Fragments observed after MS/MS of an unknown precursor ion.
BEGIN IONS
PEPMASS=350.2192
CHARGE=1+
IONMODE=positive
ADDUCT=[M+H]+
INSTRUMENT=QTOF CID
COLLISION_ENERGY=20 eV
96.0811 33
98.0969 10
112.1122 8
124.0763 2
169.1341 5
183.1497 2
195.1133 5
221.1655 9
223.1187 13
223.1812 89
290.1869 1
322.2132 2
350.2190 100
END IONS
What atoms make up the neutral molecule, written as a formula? C17H27N5O3. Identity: methyl 1-{1-[2-(4-methylpiperidin-1-yl)-2-oxoethyl]piperidin-4-yl}-1H-1,2,3-triazole-4-carboxylate. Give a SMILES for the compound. COC(=O)c1cn(C2CCN(CC(=O)N3CCC(C)CC3)CC2)nn1.
